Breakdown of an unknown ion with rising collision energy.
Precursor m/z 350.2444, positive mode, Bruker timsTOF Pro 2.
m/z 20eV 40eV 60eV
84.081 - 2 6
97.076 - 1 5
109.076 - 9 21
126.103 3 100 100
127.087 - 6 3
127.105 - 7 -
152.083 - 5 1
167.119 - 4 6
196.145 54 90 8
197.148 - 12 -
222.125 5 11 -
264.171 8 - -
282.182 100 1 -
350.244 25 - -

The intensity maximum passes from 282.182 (C14H24N3O3+) at low energy to 126.103 (C6H12N3+) at high energy.
ADDUCT: [M+H]+
FRAGMENTS: 282.182 C14H24N3O3+; 222.125 C11H16N3O2+; 196.145 C10H18N3O+; 126.103 C6H12N3+; 109.076 C6H9N2+
FORMULA: C19H31N3O3
SMILES: CCC(OC1CCCC1)C(=O)N1CCCC(c2noc(C(C)C)n2)C1
